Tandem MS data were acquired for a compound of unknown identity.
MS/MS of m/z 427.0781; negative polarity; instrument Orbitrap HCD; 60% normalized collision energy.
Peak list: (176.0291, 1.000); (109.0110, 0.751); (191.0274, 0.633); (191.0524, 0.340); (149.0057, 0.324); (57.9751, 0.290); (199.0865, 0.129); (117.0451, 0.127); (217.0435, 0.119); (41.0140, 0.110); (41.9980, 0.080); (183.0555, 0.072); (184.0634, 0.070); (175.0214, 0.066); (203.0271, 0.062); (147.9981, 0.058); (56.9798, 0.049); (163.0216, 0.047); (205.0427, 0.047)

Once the [M-H]- adduct is accounted for, M = 427.0781 + 1.0073 = 428.0854 Da.
Filtering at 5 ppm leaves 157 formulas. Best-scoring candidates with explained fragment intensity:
C18H18F2N2O6S 0.0 ppm, 100%
C15H21N6O3PS2 -0.1 ppm, 100%
C21H20N2O4S2 -2.5 ppm, 100%
Fragment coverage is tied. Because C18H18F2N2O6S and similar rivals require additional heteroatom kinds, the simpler C21H20N2O4S2 is chosen (-2.5 ppm; RDBE 13).
Working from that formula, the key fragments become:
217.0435 C11H9N2OS-, loss of C10H10O3S
203.0271 C10H7N2OS-, loss of C11H12O3S
149.0057 C8H5OS-, loss of C13H14N2O3S
147.9981 C8H4OS-, loss of C13H15N2O3S
109.0110 C6H5S-, loss of C15H14N2O4S
57.9751 CNS-, loss of C20H19NO4S
41.9980 CNO-, loss of C20H19NO3S2; cyanate
Parts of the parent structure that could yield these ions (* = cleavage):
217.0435 *Cc1sc(N*)nc1-c1ccc(OC)cc1
203.0271 *Nc1nc(-c2ccc(OC)cc2)c(*)s1
149.0057 *C(=O)CSc1ccccc1
109.0110 *Sc1ccccc1
These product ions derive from COc1ccc(-c2nc(NC(=O)CSc3ccccc3)sc2CCC(=O)O)cc1, molecular formula C21H20N2O4S2.
